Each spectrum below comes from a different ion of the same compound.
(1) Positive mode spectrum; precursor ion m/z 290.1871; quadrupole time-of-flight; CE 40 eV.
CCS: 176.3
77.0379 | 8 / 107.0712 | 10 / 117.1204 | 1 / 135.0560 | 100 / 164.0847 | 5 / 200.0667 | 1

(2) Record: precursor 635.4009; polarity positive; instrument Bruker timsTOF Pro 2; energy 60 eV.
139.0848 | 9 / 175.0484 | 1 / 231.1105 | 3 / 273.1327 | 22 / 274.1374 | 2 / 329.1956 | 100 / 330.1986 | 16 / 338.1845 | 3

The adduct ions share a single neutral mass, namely 306.2064 from 290.1871 as [M+H-NH3]+; 306.2058 from 635.4009 as [2M+Na]+.
{"formula": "C16H26N4O2", "fragments": "from the [2M+Na]+ precursor, 329.1956 C16H26N4NaO2+, 273.1327 C12H18N4NaO2+, 139.0848 C5H12N2NaO+", "smiles": "C(C(N)=O)N(C(=O)c1cc(C2CC2)n(C(C)(C)C)n1)C(C)C"}
